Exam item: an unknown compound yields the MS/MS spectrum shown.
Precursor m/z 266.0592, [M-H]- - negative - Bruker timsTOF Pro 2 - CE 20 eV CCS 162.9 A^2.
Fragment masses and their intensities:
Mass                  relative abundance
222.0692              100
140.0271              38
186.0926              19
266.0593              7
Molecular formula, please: C13H14ClNO3. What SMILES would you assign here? Cc1ccc(NC(=O)C2(C(=O)O)CC2C)cc1Cl.
